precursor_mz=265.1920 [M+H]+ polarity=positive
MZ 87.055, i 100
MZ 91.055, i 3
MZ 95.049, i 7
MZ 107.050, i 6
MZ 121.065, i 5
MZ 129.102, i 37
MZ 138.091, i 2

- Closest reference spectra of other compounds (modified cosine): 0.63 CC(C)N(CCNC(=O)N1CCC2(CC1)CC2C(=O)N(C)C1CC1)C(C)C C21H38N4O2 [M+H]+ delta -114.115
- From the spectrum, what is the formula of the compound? C15H24N2O2
- Note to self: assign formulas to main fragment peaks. 129.102 C6H13N2O+, 95.049 C6H7O+, 87.055 C3H7N2O+
- Propose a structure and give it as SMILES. CC(C)NC(=O)NCCOc1ccccc1C(C)C
- Instrument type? Bruker timsTOF Pro 2
- CE: 40 eV
- CCS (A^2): 167.3
